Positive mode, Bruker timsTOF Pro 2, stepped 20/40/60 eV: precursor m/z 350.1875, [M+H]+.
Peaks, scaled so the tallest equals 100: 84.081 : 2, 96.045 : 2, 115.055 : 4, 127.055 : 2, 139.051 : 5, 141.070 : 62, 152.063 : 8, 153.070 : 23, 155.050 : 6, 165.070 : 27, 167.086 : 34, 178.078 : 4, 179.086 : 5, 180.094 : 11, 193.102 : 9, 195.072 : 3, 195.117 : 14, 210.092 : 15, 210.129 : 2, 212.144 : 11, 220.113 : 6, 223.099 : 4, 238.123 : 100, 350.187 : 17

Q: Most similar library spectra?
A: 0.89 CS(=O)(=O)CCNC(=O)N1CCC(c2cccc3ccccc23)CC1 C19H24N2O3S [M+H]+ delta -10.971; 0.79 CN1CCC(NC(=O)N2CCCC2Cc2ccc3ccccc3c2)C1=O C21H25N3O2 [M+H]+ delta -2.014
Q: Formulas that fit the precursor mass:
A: C16H26F3N3S (+0.8 ppm), C19H28NO3P (-1.3 ppm), C13H27F4N3OS (-2.5 ppm), C21H23N3O2 (+3.4 ppm), C15H28ClN3O4 (+9.7 ppm); 37 CHNOPSFCl formulas within 10 ppm
Q: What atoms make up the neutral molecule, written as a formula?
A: C21H23N3O2
Q: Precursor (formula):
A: C21H24N3O2+
Q: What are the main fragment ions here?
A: 238.123 C16H16NO+; 210.092 C14H12NO+; 195.117 C15H15+; 180.094 C14H12+; 167.086 C13H11+; 165.070 C13H9+; 153.070 C12H9+; 141.070 C11H9+
Q: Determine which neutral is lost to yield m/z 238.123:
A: C5H8N2O
Q: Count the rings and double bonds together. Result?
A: 12
Q: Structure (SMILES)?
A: Cc1cc(CNC(=O)N2CCC(c3cccc4ccccc34)CC2)no1
